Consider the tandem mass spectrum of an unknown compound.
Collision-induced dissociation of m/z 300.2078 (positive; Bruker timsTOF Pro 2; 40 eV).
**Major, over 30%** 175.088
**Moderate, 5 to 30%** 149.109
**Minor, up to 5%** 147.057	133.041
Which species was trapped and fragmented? [M+H]+
Composition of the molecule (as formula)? C18H25N3O
Which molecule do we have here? rac-(1R,6R)-6-methyl-N-(5,6,7,8-tetrahydroquinolin-3-yl)-7-azabicyclo[4.2.0]octane-7-carboxamide
Inferred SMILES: CC12CCCCC1CN2C(=O)Nc1cnc2c(c1)CCCC2
